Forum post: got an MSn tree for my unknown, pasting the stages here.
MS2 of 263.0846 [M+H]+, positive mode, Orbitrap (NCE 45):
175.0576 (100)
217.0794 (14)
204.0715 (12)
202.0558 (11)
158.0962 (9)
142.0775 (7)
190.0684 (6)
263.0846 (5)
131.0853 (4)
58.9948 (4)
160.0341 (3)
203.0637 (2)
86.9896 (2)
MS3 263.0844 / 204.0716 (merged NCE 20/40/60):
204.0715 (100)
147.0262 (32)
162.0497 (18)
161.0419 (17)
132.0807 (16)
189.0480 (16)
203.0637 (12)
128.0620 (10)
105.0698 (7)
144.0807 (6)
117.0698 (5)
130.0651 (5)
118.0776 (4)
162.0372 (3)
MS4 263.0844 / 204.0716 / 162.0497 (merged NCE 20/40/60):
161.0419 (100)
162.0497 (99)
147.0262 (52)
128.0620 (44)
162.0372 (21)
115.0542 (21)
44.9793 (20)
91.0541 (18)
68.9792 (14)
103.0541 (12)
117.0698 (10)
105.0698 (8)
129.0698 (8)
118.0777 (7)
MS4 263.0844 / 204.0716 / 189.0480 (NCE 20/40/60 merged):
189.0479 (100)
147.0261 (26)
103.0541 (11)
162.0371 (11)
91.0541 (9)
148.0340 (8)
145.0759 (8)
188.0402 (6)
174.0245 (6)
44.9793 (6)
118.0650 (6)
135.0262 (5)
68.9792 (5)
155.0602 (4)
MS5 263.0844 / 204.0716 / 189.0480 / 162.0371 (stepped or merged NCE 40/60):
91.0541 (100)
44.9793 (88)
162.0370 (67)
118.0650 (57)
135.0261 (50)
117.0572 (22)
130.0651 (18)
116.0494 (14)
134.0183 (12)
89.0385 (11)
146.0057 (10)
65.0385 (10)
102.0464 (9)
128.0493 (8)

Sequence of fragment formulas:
C13H15N2O2S+, minus C2H3O2 gives C11H12N2S+, minus CH2N2 gives C10H10S+
C13H15N2O2S+, minus C2H3O2 gives C11H12N2S+, minus CH3 gives C10H9N2S+, minus CHN gives C9H8NS+
1. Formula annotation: C13H14N2O2S
2. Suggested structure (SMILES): Cc1ccc(-c2nc(N)sc2CC(=O)O)cc1C
